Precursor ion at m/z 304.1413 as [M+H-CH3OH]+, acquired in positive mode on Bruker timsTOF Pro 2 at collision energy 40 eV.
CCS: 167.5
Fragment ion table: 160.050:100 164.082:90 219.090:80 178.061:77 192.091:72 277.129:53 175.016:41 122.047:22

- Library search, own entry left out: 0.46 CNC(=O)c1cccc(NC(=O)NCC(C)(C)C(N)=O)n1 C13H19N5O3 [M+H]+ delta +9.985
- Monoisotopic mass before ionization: 335.1594
- Give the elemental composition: C15H21N5O4
- Losses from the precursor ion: CHN (hydrogen cyanide) to 277.129
- Contained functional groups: amide; methoxy; pyrazole
- SMILES: COCc1nn(C)cc1C(=O)NC1COCC1Oc1cnn(C)c1
